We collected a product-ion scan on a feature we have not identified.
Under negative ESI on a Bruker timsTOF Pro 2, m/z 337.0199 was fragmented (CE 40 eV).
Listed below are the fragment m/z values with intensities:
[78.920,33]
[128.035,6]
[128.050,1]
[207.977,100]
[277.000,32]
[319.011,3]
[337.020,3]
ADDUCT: [M-H]-
NEUTRAL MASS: 338.0266
FRAGMENTS: 277.000 C12H10BrN2O-; 207.977 C9H7BrN-; 78.920 Br-
FORMULA: C14H15BrN2O3
GROUPS: amide; alcohol; benzene ring; indole; aryl bromide
SMILES: Cc1ccc(Br)c2[nH]c(C(=O)NC3COCC3O)cc12
